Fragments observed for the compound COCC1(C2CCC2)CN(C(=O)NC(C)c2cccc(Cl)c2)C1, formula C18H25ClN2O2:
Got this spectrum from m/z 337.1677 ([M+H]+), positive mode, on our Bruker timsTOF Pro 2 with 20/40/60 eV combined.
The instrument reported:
mz: 156.139 337.168 103.055 139.031 199.144 77.039 95.086 182.118 79.055 124.112 91.055 93.070
Abund: 1.00 0.44 0.29 0.29 0.13 0.10 0.09 0.06 0.06 0.05 0.03 0.03
ion: [C9H18NO+] [C18H26ClN2O2+] [C8H7+] [C8H8Cl+] [C10H19N2O2+] [C6H5+] [C7H11+] [C10H16NO2+] [C6H7+] [C8H14N+] [C7H7+] [C7H9+]
Collision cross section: 184.5
